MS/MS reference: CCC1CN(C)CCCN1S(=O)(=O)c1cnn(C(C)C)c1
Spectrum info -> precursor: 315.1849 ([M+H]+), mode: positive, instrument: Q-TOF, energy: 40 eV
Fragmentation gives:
> 72.0821 / 14
> 84.0819 / 8
> 86.0976 / 6
> 98.0975 / 9
> 100.1131 / 14
> 130.9919 / 46
> 173.0384 / 100
> 315.1855 / 8
CCS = 172.8
